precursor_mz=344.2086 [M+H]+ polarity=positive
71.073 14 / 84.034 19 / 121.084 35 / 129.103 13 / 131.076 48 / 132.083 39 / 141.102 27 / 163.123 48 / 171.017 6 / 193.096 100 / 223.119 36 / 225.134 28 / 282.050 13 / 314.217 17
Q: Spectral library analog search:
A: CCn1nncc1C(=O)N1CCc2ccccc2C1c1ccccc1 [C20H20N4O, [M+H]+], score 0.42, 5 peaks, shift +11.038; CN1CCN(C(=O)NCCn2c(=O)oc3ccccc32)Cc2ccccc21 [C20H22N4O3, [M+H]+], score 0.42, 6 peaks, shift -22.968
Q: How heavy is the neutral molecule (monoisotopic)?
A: 343.2008
Q: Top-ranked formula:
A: C18H25N5O2
Q: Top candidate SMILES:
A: Cc1noc(C(NC(=O)N2CCN(C)c3ccccc3C2)C(C)C)n1
Q: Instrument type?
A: Bruker timsTOF Pro 2
Q: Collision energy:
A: 20/40/60 eV combined
Q: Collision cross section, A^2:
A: 253.7
